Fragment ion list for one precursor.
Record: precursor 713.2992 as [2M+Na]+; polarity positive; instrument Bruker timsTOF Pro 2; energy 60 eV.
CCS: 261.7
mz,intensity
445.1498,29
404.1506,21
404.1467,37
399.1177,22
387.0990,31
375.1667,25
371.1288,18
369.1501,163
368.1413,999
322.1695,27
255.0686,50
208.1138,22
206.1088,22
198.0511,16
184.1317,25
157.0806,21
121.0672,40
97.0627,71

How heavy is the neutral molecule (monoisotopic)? 345.1552
Which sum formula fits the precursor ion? C34H44F6N2NaO6+
What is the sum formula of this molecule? C17H22F3NO3
RDBE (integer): 6
Substructure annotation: amide, alcohol, benzene ring, trifluoromethyl
Record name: N-{2-hydroxy-3-[4-(trifluoromethyl)phenoxy]propyl}cyclohexanecarboxamide
Annotated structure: O=C(NCC(O)COc1ccc(C(F)(F)F)cc1)C1CCCCC1
